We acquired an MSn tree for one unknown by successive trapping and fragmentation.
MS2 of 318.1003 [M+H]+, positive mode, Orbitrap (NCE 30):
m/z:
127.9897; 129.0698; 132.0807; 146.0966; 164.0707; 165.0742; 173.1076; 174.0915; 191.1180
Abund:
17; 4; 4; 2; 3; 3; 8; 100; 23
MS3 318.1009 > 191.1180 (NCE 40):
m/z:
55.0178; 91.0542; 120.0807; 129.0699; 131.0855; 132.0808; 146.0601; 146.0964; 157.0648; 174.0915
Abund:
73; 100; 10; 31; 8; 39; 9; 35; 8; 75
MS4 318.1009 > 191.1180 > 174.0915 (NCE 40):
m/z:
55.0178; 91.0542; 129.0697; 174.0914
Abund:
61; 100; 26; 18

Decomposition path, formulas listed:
C16H17ClN3O2+ -(C5H2ClNO)-> C11H15N2O+ -(H3N)-> C11H12NO+
1. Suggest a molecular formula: C16H16ClN3O2
2. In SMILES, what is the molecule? O=C1CCC(NC(=O)c2cc(Cl)c[nH]2)C(c2ccccc2)N1
